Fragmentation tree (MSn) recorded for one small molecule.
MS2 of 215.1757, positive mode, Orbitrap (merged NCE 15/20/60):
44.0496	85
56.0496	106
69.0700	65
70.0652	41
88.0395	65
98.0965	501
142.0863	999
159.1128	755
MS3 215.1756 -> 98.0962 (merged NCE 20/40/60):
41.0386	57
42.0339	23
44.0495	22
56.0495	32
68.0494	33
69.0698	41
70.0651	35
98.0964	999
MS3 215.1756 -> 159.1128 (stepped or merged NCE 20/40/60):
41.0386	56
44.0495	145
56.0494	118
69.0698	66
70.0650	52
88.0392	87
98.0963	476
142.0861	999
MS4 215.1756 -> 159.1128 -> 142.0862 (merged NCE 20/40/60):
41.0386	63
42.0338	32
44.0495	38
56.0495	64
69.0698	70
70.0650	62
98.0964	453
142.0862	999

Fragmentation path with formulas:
C11H23N2O2+ -(C5H11NO2)-> C6H12N+
C11H23N2O2+ -(C4H8)-> C7H15N2O2+ -(H3N)-> C7H12NO2+
Note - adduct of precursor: [M+H]+
Molecular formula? C11H22N2O2
Predicted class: Piperidines
Output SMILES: CC(C)(C)OC(=O)N1CCC(CN)CC1
